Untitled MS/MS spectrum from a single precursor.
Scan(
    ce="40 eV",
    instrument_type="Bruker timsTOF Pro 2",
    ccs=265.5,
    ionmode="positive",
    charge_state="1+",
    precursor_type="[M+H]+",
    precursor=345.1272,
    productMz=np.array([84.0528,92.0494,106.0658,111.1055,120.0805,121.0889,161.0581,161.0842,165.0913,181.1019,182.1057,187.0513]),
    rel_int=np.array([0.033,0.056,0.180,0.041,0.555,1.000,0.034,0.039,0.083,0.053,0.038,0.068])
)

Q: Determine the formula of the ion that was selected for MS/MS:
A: C18H21N2O3S+
Q: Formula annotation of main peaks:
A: 161.0842 C10H11NO+; 121.0889 C8H11N+; 120.0805 C8H10N+; 106.0658 C7H8N+; 92.0494 C6H6N+
Q: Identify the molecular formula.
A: C18H20N2O3S
Q: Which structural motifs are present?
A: amide, aniline nitrogen, sulfonamide, benzene ring
Q: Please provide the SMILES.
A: Cc1ccc(NS(=O)(=O)c2ccc(NC(=O)C3CC3)cc2)c(C)c1
